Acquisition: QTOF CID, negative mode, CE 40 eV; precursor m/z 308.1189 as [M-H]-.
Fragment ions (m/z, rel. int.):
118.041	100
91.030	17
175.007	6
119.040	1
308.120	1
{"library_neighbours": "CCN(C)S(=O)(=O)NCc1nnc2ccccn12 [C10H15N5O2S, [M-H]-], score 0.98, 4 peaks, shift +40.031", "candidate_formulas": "C13H19N5O2S (+0.7 ppm), C10H21Cl2N7 (+8.5 ppm), C10H20ClF4N3O (+9.9 ppm); 32 CHNOPSFCl formulas within 10 ppm", "formula": "C13H19N5O2S", "precursor_ion": "C13H18N5O2S-", "smiles": "CC(C1CC1)N(C)S(=O)(=O)NCc1nnc2ccccn12", "name": "(1-cyclopropylethyl)(methyl)[({[1,2,4]triazolo[4,3-a]pyridin-3-yl}methyl)sulfamoyl]amine"}
